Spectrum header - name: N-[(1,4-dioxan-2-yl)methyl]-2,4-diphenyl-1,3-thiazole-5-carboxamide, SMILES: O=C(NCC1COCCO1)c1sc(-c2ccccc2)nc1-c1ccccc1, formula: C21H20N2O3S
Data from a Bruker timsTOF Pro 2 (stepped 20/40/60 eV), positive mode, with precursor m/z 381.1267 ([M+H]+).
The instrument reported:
89.0390 (6), 91.0547 (7), 133.0112 (40), 135.0270 (4), 236.0539 (10, C15H10NS+), 238.0694 (17, C15H12NS+), 264.0488 (48, C16H10NOS+), 381.1288 (100, C21H21N2O3S+)
Collision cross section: 192.7
